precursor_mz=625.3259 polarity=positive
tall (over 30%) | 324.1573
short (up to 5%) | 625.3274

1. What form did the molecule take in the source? [2M+Na]+
2. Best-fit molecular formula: C18H23NO3
3. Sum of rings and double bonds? 8
4. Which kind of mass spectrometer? Bruker timsTOF Pro 2
5. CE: stepped 20/40/60 eV
6. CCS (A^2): 260.4
